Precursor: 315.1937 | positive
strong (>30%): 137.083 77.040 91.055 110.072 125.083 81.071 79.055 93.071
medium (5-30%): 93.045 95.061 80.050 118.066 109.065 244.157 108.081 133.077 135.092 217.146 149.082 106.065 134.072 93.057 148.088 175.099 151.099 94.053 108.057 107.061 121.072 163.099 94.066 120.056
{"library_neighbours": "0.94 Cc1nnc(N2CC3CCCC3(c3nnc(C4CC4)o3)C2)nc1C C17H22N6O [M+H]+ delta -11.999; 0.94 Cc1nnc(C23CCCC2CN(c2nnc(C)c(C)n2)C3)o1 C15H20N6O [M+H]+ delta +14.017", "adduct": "[M+H]+", "candidate_formulas": "C18H25F3O (+2.1 ppm), C16H22N6O (+2.9 ppm), C10H24F2N6O3 (-4.4 ppm), C16H30N2S2 (+4.4 ppm), C18H31ClS (+9.3 ppm); 23 CHNOPSFCl formulas within 10 ppm", "formula": "C16H22N6O", "precursor_ion": "C16H23N6O+", "rdbe": "9", "groups": "pyrrolidine", "smiles": "CCc1nnc(C23CCCC2CN(c2nnc(C)c(C)n2)C3)o1", "instrument": "Bruker timsTOF Pro 2", "collision_energy": "60 eV", "ccs": "175.9"}
